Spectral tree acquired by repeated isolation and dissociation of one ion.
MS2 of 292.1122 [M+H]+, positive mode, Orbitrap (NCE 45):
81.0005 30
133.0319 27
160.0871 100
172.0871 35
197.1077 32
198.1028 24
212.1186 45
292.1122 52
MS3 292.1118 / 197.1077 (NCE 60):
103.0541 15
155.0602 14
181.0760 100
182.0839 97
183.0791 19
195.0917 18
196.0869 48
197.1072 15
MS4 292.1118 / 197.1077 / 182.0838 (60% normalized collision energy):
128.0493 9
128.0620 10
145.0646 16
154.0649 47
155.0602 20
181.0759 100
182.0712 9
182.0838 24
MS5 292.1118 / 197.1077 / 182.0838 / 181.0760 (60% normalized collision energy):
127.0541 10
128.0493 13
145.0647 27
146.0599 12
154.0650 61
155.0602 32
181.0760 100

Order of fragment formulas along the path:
C14H18N3O2S+, minus CH5NO2S gives C13H13N2+, minus CH3 gives C12H10N2+, minus H gives C12H9N2+
1. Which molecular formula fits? C14H17N3O2S
2. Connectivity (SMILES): O=S(C)(=O)C1(CNc2ncnc3ccc(C)cc23)CC1
